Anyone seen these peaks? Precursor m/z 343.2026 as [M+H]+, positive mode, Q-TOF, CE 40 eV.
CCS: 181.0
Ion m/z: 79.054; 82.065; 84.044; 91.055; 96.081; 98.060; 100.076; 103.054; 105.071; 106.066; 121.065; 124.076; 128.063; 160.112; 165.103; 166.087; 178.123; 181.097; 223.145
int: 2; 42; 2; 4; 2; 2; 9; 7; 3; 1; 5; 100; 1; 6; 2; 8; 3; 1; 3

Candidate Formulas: C17H33ClF2S (-1.8 ppm), C18H31O4P (-2.0 ppm), C20H26N2O3 (+2.9 ppm), C18H28F2N2S (+3.5 ppm), C12H31ClN6OS (-4.5 ppm); 39 CHNOPSFCl formulas within 10 ppm
Formula: C20H26N2O3
Precursor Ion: C20H27N2O3+
Diagnostic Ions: 100.076 = methylene-morpholinium; 91.055 = benzyl/tropylium
Groups: amide; benzene ring; morpholine
Name: 3-(3,5-dimethyl-1,2-oxazol-4-yl)-1-(2-methyl-5-phenylmorpholin-4-yl)butan-1-one
Smiles: C1(c2ccccc2)COC(C)CN1C(=O)CC(C)c1c(C)noc1C
